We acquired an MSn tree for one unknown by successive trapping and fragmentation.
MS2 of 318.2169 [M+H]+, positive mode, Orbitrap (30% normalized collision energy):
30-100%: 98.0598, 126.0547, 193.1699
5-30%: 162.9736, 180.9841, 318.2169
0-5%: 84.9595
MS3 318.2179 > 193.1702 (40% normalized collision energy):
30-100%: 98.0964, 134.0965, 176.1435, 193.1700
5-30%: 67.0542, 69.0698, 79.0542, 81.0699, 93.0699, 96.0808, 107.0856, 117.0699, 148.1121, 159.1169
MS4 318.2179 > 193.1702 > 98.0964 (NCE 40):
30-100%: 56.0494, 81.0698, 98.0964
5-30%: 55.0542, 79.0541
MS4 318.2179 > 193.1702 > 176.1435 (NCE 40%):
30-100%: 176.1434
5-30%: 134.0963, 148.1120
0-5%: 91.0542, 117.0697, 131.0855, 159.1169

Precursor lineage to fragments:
C18H28N3O2+ -(C6H7NO2)-> C12H21N2+ -(C6H9N)-> C6H12N+
C18H28N3O2+ -(C6H7NO2)-> C12H21N2+ -(H3N)-> C12H18N+
Candidate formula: C18H27N3O2
What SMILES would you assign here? O=C1CCCN1CC(=O)N1N=C2CCCCC2C12CCCCC2
